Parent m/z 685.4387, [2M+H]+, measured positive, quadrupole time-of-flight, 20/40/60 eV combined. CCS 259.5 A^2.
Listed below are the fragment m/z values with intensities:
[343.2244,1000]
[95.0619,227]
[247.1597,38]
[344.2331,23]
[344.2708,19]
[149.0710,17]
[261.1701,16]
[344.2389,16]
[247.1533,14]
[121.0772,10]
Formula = C18H26N6O
Smiles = CN(C)c1ccc(C(=O)N2CCCN(Cc3cnn(C)c3)CC2)nc1
